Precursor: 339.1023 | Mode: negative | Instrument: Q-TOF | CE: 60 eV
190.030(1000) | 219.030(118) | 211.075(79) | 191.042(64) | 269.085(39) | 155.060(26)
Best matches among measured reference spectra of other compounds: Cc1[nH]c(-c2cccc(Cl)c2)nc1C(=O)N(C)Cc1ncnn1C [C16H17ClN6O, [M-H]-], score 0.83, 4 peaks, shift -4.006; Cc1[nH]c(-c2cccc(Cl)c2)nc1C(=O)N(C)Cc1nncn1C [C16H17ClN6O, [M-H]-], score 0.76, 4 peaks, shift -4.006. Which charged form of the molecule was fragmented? [M-H]-. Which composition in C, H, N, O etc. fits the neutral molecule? C18H17ClN4O. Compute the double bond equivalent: 12. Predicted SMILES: Cc1[nH]c(-c2cccc(Cl)c2)nc1C(=O)N(C)Cc1ccccn1.
